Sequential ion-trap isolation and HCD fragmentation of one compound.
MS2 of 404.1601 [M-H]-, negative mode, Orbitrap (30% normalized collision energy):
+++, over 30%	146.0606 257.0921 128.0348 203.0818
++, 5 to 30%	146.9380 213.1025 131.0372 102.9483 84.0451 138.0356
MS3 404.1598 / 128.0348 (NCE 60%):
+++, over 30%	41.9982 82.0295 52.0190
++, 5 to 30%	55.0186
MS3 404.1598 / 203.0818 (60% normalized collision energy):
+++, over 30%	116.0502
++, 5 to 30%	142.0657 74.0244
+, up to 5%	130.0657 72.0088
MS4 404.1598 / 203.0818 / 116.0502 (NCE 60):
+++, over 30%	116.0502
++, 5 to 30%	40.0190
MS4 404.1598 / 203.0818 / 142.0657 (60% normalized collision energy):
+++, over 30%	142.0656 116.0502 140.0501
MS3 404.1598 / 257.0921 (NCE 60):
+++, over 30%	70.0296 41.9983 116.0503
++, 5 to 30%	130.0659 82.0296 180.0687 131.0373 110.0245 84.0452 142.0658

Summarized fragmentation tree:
C23H22N3O4-, minus C18H16N2O gives C5H6NO3-
C23H22N3O4-, minus C12H11NO2 gives C11H11N2O2-, minus C3H5NO2 gives C8H6N-
C23H22N3O4-, minus C12H11NO2 gives C11H11N2O2-, minus CH3NO2 gives C10H8N-
C23H22N3O4-, minus C9H9NO gives C14H13N2O3-
{"formula": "C23H23N3O4", "class": "Organic acids and derivatives / Carboxylic acids and derivatives", "smiles": "COc1ccc2c(ccn2CCC(=O)NC(Cc2c[nH]c3ccccc23)C(=O)O)c1"}
